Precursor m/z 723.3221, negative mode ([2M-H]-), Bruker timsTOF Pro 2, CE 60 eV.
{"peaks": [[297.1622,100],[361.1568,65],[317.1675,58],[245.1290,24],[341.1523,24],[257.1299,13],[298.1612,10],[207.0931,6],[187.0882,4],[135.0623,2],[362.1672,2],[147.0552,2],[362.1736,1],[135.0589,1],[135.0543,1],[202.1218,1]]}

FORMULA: C19H23FN2O4
FRAGMENTS: 361.1568 C19H22FN2O4-, 257.1299 C15H17N2O2-, 245.1290 C14H17N2O2-
SMILES: c1(NC(=O)C2CCCCC2)cccc(C(=O)N2CCC(F)(C(=O)O)C2)c1
NAME: 1-(3-cyclohexaneamidobenzoyl)-3-fluoropyrrolidine-3-carboxylic acid
